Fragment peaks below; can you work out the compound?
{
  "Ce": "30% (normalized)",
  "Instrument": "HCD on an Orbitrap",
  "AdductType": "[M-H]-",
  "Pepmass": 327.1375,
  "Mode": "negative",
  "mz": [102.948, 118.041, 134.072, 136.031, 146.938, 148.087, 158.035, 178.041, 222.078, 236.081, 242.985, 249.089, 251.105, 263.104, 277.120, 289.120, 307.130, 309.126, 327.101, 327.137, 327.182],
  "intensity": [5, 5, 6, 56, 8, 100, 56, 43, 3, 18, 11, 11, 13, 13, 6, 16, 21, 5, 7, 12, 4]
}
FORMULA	C16H17FN6O
SMILES	N#Cc1cnc(NCC2CCC(c3nc(C4CC4)n[nH]3)O2)c(F)c1
